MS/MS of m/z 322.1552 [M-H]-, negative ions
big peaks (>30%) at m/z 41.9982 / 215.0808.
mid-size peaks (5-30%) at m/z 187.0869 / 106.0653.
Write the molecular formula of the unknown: C19H21N3O2. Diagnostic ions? 41.9982 = cyanate. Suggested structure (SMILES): Cc1ccccc1NC(=O)NCC(O)c1ccc2c(ccn2C)c1. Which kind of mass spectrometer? Orbitrap ID-X, MSn scans merged into one pseudo-MS2. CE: merged NCE 15/20/40/60.
